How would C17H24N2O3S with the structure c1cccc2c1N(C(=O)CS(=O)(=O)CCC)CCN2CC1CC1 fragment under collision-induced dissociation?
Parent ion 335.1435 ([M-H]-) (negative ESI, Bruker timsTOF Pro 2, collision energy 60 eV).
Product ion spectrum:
103.9578:100 132.0689:12 147.0115:25
